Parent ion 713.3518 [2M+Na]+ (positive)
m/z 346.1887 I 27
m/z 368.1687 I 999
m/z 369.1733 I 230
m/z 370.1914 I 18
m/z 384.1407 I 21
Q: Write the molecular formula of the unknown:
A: C17H23N5O3
Q: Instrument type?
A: Bruker timsTOF Pro 2
Q: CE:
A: 40 eV
Q: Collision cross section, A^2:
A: 261.6
